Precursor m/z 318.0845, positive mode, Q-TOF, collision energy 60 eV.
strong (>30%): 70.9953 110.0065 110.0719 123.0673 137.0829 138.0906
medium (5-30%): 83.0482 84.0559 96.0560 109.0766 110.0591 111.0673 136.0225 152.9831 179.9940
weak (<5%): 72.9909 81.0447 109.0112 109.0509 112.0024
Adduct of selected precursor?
[M+H]+
Which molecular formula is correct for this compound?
C14H15N5S2
Report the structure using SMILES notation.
Cc1nnc2n1CCN(Cc1csc(-c3ccsc3)n1)C2
